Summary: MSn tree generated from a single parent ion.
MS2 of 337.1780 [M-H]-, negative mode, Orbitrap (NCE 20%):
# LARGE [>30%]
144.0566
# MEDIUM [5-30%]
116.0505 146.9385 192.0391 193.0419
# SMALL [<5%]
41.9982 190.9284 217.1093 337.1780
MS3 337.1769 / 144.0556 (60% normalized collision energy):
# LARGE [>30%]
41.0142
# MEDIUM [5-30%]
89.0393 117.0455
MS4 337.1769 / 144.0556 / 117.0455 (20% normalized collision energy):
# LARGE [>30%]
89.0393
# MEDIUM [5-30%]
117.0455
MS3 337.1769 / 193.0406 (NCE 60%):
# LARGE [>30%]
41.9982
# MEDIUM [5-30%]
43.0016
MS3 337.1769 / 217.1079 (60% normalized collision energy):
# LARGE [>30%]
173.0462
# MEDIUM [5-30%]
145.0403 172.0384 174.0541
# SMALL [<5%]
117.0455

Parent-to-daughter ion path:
C18H21N6O-, minus C10H15N3O gives C8H6N3-, minus CHN gives C7H5N2-
C18H21N6O-, minus C7H8N2 gives C11H13N4O-
Q: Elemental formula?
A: C18H22N6O
Q: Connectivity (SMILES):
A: Cc1c(C(=O)NCCn2cc(-c3ccccc3)nn2)cnn1C(C)C
